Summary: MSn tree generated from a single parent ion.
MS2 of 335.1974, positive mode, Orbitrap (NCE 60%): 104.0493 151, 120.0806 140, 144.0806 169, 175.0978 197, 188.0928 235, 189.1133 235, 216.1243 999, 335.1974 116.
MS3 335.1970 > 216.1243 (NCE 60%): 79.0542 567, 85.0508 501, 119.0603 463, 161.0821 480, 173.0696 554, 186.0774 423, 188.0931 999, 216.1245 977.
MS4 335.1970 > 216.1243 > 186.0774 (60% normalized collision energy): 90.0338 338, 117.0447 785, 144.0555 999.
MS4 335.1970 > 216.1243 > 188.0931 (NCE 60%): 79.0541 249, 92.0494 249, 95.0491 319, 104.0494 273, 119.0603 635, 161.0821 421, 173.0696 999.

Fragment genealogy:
C19H23N6+ -(C8H9N)-> C11H14N5+ -(C2H6)-> C9H8N5+
C19H23N6+ -(C8H9N)-> C11H14N5+ -(C2H4)-> C9H10N5+
ADDUCT	[M+H]+
FORMULA	C19H22N6
SMILES	c1ccc(N2CCN(c3c4c(nc5ncnn35)CCCC4)CC2)cc1
